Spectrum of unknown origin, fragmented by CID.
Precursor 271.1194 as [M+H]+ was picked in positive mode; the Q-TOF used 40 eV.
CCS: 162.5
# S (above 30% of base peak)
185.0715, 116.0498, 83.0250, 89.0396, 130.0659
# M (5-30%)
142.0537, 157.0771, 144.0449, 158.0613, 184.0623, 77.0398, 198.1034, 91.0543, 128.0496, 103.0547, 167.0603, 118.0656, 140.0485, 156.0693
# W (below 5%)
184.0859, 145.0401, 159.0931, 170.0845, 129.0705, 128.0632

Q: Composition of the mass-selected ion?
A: C14H15N4O2+
Q: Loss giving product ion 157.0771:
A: C4H6N2O2
Q: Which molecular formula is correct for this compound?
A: C14H14N4O2
Q: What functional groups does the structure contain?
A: methoxy, benzene ring, pyrazole
Q: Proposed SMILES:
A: COCc1noc(-c2cc(C)n(-c3ccccc3)n2)n1
